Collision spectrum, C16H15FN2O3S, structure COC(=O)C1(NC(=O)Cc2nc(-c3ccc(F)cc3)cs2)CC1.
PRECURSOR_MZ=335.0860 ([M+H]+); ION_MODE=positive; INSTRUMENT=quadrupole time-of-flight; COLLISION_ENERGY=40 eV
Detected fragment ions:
>30%: 152.010 / 192.028 [C10H7FNS+] / 220.023 [C11H7FNOS+]
5-30%: 194.027 [C9H8NO2S+] / 222.020 / 275.065 [C14H12FN2OS+]
<5%: 116.070 [C5H10NO2+] / 154.006 / 165.018
